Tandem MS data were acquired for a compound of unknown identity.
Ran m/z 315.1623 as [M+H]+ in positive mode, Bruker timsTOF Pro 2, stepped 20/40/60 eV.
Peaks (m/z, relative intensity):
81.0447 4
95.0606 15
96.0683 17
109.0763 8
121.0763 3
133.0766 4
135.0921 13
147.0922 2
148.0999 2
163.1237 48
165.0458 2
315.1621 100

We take [M+H]+, so the intact neutral weighs 315.1623 - 1.0073 = 314.1550 Da.
With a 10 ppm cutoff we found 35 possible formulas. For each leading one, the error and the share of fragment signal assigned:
C19H23ClN2 +0.1 ppm, 100%
C17H19FN4O +2.3 ppm, 100%
C17H22N4S -4.8 ppm, 100%
C20H18N4 +6.0 ppm, 100%
C10H16F2N10 +7.2 ppm, 100%
The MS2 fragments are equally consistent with C17H19FN4O and with C20H18N4; C17H19FN4O is the formula (+2.3 ppm, RDBE 10).
Interpreting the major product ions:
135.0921 C8H11N2+, loss of C9H9FN2O
133.0766 C8H9N2+, loss of C9H11FN2O
109.0763 C6H9N2+, loss of C11H11FN2O
96.0683 C5H8N2+, loss of C12H12FN2O
95.0606 C5H7N2+, loss of C12H13FN2O
81.0447 C4H5N2+, loss of C13H15FN2O
Here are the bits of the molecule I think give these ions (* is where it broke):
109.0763 *C(*)Cc1nccn1C
96.0683 *Cc1nccn1C
95.0606 *Cc1nccn1C
81.0447 *c1nccn1C
Pretty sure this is Cn1ccnc1CC1CCN(c2nc3cc(F)ccc3o2)CC1 - formula checks out as C17H19FN4O.
